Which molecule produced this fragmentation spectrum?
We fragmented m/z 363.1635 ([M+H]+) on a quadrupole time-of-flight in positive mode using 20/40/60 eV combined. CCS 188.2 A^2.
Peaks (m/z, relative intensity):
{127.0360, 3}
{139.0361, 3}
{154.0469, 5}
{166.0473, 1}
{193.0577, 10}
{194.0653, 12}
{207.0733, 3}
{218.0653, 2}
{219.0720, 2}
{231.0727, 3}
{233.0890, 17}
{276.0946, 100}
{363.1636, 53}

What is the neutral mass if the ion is [M+H]+? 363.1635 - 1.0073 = 362.1562 Da.
Mass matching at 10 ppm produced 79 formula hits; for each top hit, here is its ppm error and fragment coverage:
C9H22F3N8O2P +1.9 ppm, 92%
C18H20F2N4O2 +2.2 ppm, 95%
C11H28FN4O4PS +2.6 ppm, 83%
C12H22N6O7 +3.4 ppm, 92%
C10H24F2N6O4S +4.0 ppm, 84%
Fragment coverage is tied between C18H20F2N4O2 and C12H22N6O7; the assignment is C18H20F2N4O2 (+2.2 ppm, RDBE 10).
How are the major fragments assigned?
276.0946 C14H12F2N3O+, loss of morpholine (C4H9NO)
233.0890 C13H11F2N2+, loss of C5H10N2O2
207.0733 C11H9F2N2+, loss of C7H12N2O2
194.0653 C10H8F2N2+, loss of C8H13N2O2
193.0577 C10H7F2N2+, loss of C8H14N2O2
Parts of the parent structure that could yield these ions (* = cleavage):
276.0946 *C(=O)NC1CCc2nc(-c3ccc(F)cc3F)cn2C1
233.0890 *C1CCc2nc(-c3ccc(F)cc3F)cn2C1
The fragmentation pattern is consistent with O=C(NC1CCc2nc(-c3ccc(F)cc3F)cn2C1)N1CCOCC1, formula C18H20F2N4O2.
